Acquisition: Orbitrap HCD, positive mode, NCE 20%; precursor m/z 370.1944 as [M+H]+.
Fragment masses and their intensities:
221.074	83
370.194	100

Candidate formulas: C13H23N9O4 (-0.5 ppm), C21H27N3OS (-1.0 ppm), C17H30ClF2NO3 (-3.0 ppm), C15H32ClN3O3S (+5.0 ppm); 24 CHNOPSFCl formulas within 5 ppm. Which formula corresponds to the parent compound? C21H27N3OS. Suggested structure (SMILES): CC(C)N(CCCNC(=O)c1cc2sccc2n1C)Cc1ccccc1.
